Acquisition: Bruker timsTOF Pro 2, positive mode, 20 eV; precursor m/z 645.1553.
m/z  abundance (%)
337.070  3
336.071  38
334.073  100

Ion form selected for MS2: [2M+Na]+. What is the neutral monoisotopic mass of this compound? 311.0837. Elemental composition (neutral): C14H15ClFN3O2. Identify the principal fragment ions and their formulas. 334.073 C14H15ClFN3NaO2+. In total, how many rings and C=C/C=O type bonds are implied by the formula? 8.
